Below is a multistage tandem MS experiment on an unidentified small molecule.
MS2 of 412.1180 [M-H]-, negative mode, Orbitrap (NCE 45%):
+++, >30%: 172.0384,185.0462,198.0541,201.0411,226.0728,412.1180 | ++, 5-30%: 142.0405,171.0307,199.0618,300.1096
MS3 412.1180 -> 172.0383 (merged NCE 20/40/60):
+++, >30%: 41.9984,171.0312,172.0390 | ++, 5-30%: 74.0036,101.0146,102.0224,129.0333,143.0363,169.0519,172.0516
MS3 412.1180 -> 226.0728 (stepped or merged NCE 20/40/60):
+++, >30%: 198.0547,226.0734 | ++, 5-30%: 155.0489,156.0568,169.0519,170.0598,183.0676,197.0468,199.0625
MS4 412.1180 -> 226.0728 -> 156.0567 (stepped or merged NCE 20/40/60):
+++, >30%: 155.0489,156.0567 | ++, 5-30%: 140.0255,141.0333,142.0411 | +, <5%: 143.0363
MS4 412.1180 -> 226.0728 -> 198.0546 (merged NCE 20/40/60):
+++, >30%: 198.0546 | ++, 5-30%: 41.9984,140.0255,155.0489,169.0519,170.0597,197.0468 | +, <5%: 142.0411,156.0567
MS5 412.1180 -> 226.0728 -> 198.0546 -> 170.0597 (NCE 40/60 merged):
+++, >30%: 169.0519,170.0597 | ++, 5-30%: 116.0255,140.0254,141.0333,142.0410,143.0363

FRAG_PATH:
C20H19ClN5O3- -(C9H11ClO2)-> C11H8N5O- -(C2H2N2O)-> C9H6N3-
C20H19ClN5O3- -(C9H11ClO2)-> C11H8N5O- -(CH2N)-> C10H6N4O- -(CO)-> C9H6N4-
{"formula": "C20H20ClN5O3", "smiles": "CC(c1ccccc1Cl)N1CCN(c2cc3nc[nH]c(=O)c3cc2[N+](=O)[O-])CC1"}
